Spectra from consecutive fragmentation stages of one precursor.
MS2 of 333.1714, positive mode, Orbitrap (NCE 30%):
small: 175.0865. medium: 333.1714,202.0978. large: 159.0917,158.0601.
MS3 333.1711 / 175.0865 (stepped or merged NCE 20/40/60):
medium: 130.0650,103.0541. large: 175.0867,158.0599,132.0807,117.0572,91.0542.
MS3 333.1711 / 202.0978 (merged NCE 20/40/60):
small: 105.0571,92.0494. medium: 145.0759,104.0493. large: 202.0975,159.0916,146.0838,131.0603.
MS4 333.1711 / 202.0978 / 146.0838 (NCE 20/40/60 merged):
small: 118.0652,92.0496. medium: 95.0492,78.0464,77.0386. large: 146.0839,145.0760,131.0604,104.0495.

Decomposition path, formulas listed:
C20H21N4O+, minus C10H10N2 gives C10H11N2O+
C20H21N4O+, minus C9H9N gives C11H12N3O+, minus C2H2NO gives C9H10N2+
Q: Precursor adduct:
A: [M+H]+
Q: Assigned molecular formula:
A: C20H20N4O
Q: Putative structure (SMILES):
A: Cn1cc(C(=O)NCCc2nc3ccccc3n2C)c2ccccc21
